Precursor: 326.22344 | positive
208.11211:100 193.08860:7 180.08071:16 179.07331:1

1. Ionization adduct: [M+H]+
2. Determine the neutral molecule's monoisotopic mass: 325.2154
3. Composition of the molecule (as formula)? C20H27N3O
4. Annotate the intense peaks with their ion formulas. 208.11211 C15H14N+, 193.08860 C14H11N+, 180.08071 C13H10N+
5. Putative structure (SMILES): CCn1c2ccccc2c2cc(CNCCNCC(C)O)ccc21
6. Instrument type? Orbitrap ID-X
7. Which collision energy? stepped or merged NCE 15/20/60
